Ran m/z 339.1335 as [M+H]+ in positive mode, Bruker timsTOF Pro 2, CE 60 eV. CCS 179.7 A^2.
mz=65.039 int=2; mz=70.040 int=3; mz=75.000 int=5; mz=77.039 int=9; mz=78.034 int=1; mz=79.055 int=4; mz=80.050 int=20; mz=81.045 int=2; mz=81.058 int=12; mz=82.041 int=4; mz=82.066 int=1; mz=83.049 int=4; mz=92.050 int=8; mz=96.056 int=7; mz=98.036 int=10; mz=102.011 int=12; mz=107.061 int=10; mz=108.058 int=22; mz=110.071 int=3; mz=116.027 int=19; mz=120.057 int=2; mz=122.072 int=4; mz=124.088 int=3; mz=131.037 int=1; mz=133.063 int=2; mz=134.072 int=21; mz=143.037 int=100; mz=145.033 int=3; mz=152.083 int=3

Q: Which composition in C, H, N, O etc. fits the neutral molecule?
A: C14H19ClN6O2
Q: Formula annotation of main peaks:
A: 143.037 C6H8ClN2+, 134.072 C7H8N3+, 80.050 C5H6N+
Q: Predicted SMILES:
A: Cc1nn(CC(=O)NCC2CCC(c3ncn[nH]3)O2)c(C)c1Cl
